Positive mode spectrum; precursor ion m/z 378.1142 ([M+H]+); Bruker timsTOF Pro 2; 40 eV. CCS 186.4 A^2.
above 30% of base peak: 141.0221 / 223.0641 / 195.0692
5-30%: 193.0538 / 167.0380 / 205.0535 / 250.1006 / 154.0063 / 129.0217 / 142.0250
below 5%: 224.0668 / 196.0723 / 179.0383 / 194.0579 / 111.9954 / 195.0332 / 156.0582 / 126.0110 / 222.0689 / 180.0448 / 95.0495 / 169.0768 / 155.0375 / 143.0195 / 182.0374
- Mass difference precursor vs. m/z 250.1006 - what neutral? C5H5ClN2
- what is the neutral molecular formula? C19H21Cl2N3O
- Top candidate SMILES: CCN(C(=O)C1CCN(c2ccc(Cl)cn2)CC1)c1ccccc1Cl
